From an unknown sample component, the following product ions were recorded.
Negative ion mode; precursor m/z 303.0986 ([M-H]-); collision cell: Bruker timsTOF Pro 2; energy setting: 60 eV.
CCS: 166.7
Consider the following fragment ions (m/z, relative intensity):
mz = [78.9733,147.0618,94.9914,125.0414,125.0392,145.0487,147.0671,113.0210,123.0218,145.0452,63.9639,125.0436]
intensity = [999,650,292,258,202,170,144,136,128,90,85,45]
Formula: C13H18F2N2O2S
Smiles: CCNS(=O)(=O)N1CCCC(c2cc(F)ccc2F)C1
